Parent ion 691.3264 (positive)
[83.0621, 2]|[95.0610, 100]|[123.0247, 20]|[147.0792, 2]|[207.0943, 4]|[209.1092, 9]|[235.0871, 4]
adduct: [2M+H]+
formula: C17H20FN5O2
name: 4-(3-fluorobenzoyl)-N-[(3-methyl-1H-pyrazol-4-yl)methyl]piperazine-1-carboxamide
smiles: Cc1[nH]ncc1CNC(=O)N1CCN(C(=O)c2cccc(F)c2)CC1
instrument: Bruker timsTOF Pro 2
collision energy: 60 eV
ccs: 241.9
